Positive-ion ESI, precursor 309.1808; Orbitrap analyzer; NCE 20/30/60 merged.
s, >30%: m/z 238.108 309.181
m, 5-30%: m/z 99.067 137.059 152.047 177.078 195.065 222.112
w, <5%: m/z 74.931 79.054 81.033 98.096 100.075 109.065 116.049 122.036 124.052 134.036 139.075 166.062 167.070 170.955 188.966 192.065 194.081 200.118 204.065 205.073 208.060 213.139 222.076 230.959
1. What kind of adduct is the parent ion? [M+H]+
2. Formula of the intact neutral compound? C16H24N2O4
3. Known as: 3,4,5-trimethoxy-N-[2-(1-pyrrolidinyl)ethyl]benzamide
4. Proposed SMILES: COc1cc(C(=O)NCCN2CCCC2)cc(OC)c1OC
